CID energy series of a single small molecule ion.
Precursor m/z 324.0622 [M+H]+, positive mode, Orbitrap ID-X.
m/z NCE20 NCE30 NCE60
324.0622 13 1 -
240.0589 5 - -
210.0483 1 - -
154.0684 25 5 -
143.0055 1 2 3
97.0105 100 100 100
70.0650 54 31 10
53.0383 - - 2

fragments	154.0684 C8H12NS+; 97.0105 C5H5S+; 70.0650 C4H8N+
formula	C16H15ClFNOS
smiles	O=C(Cc1c(F)cccc1Cl)N(Cc1ccsc1)C1CC1
